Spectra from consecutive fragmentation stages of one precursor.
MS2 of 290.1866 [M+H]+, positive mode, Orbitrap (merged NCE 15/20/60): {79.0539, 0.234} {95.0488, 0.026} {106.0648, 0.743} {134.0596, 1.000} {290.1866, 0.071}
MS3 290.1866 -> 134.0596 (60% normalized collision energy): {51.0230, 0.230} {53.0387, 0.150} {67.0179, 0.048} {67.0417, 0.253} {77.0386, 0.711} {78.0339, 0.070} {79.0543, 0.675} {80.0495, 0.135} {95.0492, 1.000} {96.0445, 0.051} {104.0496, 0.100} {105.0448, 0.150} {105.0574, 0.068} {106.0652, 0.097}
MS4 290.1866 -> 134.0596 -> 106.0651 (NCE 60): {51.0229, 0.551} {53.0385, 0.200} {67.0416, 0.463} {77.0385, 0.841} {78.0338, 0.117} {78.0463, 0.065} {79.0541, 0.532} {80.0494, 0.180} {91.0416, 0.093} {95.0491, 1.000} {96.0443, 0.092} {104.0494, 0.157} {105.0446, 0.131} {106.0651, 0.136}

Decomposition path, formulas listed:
C16H24N3O2+ -(C8H16N2O)-> C8H8NO+ -(CO)-> C7H8N+
1. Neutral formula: C16H23N3O2
2. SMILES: CC(=O)N1CCC(CNC(=O)c2cc[nH]c2C2CC2)CC1
